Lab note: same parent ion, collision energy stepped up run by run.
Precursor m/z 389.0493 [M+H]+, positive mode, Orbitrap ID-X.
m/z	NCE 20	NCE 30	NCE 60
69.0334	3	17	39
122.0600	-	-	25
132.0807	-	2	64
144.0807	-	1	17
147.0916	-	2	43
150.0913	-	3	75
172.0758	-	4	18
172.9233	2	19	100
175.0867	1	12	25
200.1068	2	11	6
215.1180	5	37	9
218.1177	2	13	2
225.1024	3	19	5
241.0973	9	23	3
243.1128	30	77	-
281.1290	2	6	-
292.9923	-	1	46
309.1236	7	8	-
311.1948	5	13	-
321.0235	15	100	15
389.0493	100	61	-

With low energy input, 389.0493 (C18H18BrN2O3+) is the prominent product ion; with high energy input, 172.9233 (C5H2BrO2+) is.
Base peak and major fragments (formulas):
321.0235 C14H14BrN2O2+; 292.9923 C12H10BrN2O2+; 243.1128 C14H15N2O2+; 241.0973 C14H13N2O2+; 225.1024 C14H13N2O+; 215.1180 C13H15N2O+; 200.1068 C13H14NO+; 175.0867 C10H11N2O+
What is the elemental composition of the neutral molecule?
C18H17BrN2O3
Molecular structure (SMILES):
O=C(Nc1ccc2c(c1)N(C(=O)C1CC1)CCC2)c1ccc(Br)o1
